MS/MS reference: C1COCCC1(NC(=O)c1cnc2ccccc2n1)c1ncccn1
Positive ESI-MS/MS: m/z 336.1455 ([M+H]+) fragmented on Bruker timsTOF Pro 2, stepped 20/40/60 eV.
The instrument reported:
Intense at m/z 118.053 [C7H6N2+], 133.077 [C8H9N2+], 163.087 [C9H11N2O+].
Moderate at m/z 129.045 [C8H5N2+], 135.092 [C8H11N2+], 174.067 [C9H8N3O+], 336.146 [C18H18N5O2+].
Faint at m/z 117.045 [C7H5N2+], 131.061 [C8H7N2+], 132.069 [C8H8N2+], 145.077 [C9H9N2+].
